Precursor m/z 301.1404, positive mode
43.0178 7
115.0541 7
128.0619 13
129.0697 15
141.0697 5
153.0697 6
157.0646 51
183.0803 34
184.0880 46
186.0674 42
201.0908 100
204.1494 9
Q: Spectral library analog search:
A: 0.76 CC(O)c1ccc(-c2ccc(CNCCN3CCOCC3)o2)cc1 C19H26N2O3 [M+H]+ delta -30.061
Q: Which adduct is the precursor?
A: [M+H]+
Q: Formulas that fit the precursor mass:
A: C14H16N6O2 (-1.2 ppm), C19H18F2O (+1.8 ppm), C11H25O7P (-2.2 ppm), C12H25ClO6 (-2.8 ppm), C11H22F2N2O3S (+4.0 ppm); 18 CHNOPSFCl formulas within 5 ppm
Q: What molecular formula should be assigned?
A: C14H16N6O2
Q: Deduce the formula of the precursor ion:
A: C14H17N6O2+
Q: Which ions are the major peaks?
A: 201.0908 C13H13O2+, 186.0674 C12H10O2+, 157.0646 C11H9O+
Q: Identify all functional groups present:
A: alcohol, benzene ring, furan
Q: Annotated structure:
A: CC(O)c1ccc(-c2ccc(CNn3nnnc3N)o2)cc1
Q: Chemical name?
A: 1-[4-(5-{[(5-amino-1H-tetraazol-1-yl)amino]methyl}-2-furyl)phenyl]ethanol
Q: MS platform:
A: Orbitrap ID-X, MSn scans merged into one pseudo-MS2
Q: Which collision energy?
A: merged NCE 20/30/40/60
